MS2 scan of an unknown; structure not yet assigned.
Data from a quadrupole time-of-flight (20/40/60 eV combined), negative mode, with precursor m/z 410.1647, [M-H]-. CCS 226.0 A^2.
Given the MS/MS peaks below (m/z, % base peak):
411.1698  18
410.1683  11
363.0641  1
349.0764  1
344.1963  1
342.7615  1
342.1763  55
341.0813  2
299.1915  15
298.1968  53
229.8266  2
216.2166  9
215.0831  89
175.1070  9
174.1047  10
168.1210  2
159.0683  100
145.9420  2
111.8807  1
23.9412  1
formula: C23H26ClN3O2
smiles: CC1(C)C(=O)Nc2cc(C(=O)NCC(c3ccccc3Cl)N3CCCC3)ccc21
